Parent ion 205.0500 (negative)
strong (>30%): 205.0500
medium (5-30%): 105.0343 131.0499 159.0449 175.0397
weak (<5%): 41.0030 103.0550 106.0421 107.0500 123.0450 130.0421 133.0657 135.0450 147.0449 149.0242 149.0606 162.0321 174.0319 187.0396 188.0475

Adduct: [M-H]-
Neutral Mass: 206.0579
Candidate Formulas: C9H12F2OS (-2.0 ppm), C11H10O4 (-3.1 ppm), C6H10F4O3 (+3.2 ppm); 6 CHNOPSFCl formulas within 5 ppm
Formula: C11H10O4
Class: Phenylpropanoids and polyketides / Isocoumarins and derivatives
Smiles: Cc1cc(O)cc2c(=O)oc(CO)cc12
Instrument: Orbitrap ID-X
Collision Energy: merged NCE 20/45/60
